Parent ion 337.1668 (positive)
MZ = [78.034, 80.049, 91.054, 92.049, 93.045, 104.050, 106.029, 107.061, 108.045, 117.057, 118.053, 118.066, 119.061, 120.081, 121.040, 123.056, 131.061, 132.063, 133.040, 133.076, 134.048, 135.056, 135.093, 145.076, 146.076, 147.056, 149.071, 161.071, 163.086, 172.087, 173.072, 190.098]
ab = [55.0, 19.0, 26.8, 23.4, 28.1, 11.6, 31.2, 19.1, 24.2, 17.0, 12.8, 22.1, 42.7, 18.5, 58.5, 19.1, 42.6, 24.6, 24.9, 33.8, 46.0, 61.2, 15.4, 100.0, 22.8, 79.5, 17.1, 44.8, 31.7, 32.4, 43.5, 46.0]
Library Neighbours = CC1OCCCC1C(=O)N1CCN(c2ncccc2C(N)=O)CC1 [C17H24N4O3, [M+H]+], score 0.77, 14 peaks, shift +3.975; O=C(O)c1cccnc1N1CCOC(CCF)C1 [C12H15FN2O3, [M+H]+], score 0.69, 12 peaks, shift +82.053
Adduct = [M+H]+
Candidate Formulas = C12H25F4N2O2P (+1.6 ppm), C19H20N4O2 (+2.7 ppm), C11H24N6O4S (+4.6 ppm), C14H26FN2O4P (-5.6 ppm); 43 CHNOPSFCl formulas within 10 ppm
Formula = C19H20N4O2
Smiles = CC1CN(c2ncccc2C(=O)N2CCc3ccccc32)CC(=O)N1
Instrument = Bruker timsTOF Pro 2
Collision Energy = 60 eV
Ccs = 180.2
